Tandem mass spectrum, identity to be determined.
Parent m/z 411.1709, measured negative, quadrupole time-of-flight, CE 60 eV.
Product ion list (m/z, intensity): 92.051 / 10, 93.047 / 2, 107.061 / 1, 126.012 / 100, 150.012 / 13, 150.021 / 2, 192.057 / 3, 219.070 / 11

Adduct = [M-H]-
Precursor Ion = C21H24ClN6O-
Formula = C21H25ClN6O
Groups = amide; benzene ring; pyrazole; aryl chloride
Smiles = CC(C)c1c(C(=O)NCc2nnc(C3CCC3)n2C)cnn1-c1ccc(Cl)cc1
